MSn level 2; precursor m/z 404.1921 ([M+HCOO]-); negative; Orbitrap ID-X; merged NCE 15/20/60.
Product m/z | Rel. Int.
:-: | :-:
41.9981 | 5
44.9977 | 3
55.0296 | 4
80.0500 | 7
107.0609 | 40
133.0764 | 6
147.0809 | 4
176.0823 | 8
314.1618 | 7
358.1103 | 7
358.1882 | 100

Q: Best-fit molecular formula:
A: C18H25N5O3
Q: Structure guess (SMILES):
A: c12c(C(=O)N3CCC(C)(c4nc(C)no4)CC3)n[nH]c1C(C)OC(C)C2
